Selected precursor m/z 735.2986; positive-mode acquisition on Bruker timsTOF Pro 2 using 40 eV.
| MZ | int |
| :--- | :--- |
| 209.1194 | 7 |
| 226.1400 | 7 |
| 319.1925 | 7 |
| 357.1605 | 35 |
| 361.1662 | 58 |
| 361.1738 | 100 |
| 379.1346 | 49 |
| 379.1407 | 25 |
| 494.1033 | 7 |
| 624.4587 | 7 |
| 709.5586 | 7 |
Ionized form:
[2M+Na]+
Neutral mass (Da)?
356.1536
Elemental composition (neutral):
C20H21FN2O3
